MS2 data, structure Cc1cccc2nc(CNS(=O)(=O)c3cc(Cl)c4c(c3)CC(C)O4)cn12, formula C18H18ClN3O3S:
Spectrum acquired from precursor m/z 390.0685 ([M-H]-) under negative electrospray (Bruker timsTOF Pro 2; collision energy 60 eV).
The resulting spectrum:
63.9636:25 131.0519:29 131.0612:100 167.0268:46 210.0218:29 245.9998:66 247.0863:26 338.0606:22
